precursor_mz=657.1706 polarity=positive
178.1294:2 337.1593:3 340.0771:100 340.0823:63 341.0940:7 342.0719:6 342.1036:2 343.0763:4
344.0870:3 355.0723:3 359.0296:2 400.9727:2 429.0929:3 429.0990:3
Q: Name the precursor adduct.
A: [2M+Na]+
Q: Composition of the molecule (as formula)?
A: C14H17F2NO3S
Q: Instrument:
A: Bruker timsTOF Pro 2
Q: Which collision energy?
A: stepped 20/40/60 eV
Q: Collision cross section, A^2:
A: 241.2
